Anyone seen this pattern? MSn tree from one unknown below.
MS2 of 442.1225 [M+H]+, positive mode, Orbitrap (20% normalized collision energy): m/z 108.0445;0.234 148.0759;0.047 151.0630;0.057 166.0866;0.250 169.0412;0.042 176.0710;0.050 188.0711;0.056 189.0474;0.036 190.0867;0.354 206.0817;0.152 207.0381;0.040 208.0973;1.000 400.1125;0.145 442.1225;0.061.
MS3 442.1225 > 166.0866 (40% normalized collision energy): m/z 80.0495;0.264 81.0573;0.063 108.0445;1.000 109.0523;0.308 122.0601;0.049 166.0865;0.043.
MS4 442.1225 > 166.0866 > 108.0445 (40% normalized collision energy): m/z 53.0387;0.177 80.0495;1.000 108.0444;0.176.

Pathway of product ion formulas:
C19H19F3N3O6+ -(C10H7F3N2O4)-> C9H12NO2+ -(C3H6O)-> C6H6NO+
FORMULA	C19H18F3N3O6
CLASS	Anilides
SMILES	CC(=O)Nc1ccc(OCC(C)(O)C(=O)Nc2ccc([N+](=O)[O-])c(C(F)(F)F)c2)cc1
NAME	Andarine
